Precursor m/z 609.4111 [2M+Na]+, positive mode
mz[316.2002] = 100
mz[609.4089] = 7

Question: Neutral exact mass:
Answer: 293.2103
Question: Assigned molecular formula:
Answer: C16H27N3O2
Question: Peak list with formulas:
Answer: 316.2002 C16H27N3NaO2+
Question: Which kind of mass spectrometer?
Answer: Bruker timsTOF Pro 2
Question: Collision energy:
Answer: 20 eV
Question: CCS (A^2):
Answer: 266.7
